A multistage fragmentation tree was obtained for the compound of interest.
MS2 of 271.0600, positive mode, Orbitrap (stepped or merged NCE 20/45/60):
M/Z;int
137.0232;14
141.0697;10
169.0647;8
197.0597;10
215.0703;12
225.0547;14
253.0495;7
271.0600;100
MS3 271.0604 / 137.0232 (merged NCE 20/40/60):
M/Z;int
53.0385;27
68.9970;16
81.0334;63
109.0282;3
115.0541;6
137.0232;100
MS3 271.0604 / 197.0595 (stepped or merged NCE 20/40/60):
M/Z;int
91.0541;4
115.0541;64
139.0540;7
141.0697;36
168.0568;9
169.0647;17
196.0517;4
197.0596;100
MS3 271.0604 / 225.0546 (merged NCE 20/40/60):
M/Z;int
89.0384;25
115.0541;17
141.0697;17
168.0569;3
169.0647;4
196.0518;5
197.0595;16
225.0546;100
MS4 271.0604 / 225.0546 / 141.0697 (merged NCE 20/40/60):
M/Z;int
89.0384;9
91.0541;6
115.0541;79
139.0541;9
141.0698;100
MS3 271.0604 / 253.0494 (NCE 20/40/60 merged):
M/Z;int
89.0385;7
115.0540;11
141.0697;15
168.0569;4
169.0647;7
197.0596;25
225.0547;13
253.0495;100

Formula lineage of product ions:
C15H11O5+, minus CH2O2 gives C14H9O3+
C15H11O5+, minus H2O gives C15H9O4+
Adduct: [M+H]+
Formula: C15H10O5
Class: Isoflavonoids
Smiles: c1oc2cc(O)ccc2c(=O)c1-c1ccc(O)c(O)c1
Name: 3',4',7-Trihydroxyisoflavone
